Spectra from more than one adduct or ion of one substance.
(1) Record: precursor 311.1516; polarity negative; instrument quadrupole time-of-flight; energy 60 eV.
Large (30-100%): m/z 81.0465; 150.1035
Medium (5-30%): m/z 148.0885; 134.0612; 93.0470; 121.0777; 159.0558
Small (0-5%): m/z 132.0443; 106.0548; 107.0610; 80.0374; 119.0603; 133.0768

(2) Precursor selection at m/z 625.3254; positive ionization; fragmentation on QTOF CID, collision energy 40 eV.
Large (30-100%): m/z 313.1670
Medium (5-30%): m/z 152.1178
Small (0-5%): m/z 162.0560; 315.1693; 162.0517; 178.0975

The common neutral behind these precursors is 312.1589 from 311.1516 as [M-H]-; 312.1591 from 625.3254 as [2M+H]+.
Question: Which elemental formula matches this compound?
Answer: C17H20N4O2
Question: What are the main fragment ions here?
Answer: from the [2M+H]+ precursor, 313.1670 C17H21N4O2+; 162.0560 C9H8NO2+; 152.1178 C8H14N3+
Question: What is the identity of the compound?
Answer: 6-cyclopropyl-3-[3-(1H-pyrazol-5-yl)piperidine-1-carbonyl]pyridin-2-ol
Question: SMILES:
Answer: O=C(c1ccc(C2CC2)nc1O)N1CCCC(c2ccn[nH]2)C1
